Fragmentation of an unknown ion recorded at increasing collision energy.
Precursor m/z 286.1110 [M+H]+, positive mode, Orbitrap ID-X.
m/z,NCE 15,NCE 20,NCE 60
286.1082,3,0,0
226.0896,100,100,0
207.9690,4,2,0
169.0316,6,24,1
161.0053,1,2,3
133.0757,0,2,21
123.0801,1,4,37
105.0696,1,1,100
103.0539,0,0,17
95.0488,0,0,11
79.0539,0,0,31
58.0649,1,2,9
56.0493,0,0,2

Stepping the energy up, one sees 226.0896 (C11H16NO2S+) lose its lead to 105.0696 (C8H9+).
Give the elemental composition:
C13H19NO4S
Deduced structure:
CCN(CCC(=O)O)S(=O)(=O)c1ccc(C)c(C)c1
